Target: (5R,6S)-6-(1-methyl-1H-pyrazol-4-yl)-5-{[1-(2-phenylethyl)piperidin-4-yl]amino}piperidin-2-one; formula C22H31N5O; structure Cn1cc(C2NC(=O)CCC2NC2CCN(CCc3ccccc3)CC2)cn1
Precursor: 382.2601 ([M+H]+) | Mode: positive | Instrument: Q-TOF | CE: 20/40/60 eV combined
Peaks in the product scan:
peak_mz = [105.0704,188.1439,382.2609,186.1284,160.1124,103.0546,365.2341,79.0543,77.0386,146.0954,134.0965]
rel_int = [100,81,66,33,9,7,7,6,5,3,2]
CCS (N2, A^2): 193.4
